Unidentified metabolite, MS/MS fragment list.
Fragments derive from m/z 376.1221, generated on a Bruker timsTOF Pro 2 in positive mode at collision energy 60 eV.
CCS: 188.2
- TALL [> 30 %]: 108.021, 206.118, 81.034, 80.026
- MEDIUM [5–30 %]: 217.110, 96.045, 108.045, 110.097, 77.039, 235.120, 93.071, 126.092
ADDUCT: [M+H]+
NEUTRAL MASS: 375.1140
PRECURSOR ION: C19H22NO5S+
FRAGMENTS: 217.110 C13H15NO2+, 206.118 C12H16NO2+, 110.097 C7H12N+, 108.045 C6H6NO+, 108.021 C6H4O2+, 96.045 C5H6NO+, 81.034 C5H5O+, 80.026 C5H4O+
DIAGNOSTIC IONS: 77.039 = phenyl
FORMULA: C19H21NO5S
RDBE: 10
GROUPS: amide; alcohol; benzene ring; pyrrolidine; furan
SMILES: O=C(c1ccc(CS(=O)(=O)c2ccccc2)o1)N1CC2CCC(O)C2C1
